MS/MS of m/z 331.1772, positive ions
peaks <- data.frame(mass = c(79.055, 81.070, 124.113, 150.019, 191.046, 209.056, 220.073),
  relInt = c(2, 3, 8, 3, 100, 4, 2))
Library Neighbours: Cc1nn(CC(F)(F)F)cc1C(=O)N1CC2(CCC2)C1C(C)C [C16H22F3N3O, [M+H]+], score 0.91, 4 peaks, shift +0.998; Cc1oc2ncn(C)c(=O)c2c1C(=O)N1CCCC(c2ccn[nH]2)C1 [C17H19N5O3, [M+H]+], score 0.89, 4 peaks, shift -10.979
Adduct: [M+H]+
Candidate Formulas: C10H22N10OS (+0.1 ppm), C17H22N4O3 (+2.2 ppm), C15H19FN8 (-5.3 ppm), C10H27FN6OS2 (+8.3 ppm), C11H27ClN4O5 (+8.9 ppm); 39 CHNOPSFCl formulas within 10 ppm
Formula: C17H22N4O3
Fragments: 191.046 C9H7N2O3+, 124.113 C8H14N+
Smiles: Cc1oc2ncn(C)c(=O)c2c1C(=O)N1CCC12CCN(C)CC2
Name: 3,6-dimethyl-5-{7-methyl-1,7-diazaspiro[3.5]nonane-1-carbonyl}-3H,4H-furo[2,3-d]pyrimidin-4-one
Instrument: Bruker timsTOF Pro 2
Collision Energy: 40 eV
Ccs: 176.1
